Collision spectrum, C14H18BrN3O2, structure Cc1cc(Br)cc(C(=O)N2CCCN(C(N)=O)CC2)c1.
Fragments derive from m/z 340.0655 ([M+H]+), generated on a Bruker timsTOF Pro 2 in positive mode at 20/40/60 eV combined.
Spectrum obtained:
89.039[4] [C7H5+]
90.047[11] [C7H6+]
168.966[47] [C7H6Br+]
196.961[100] [C8H6BrO+]
297.061[20] [C13H18BrN2O+]
323.039[33] [C14H16BrN2O2+]
340.066[11] [C14H19BrN3O2+]
CCS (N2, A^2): 170.4
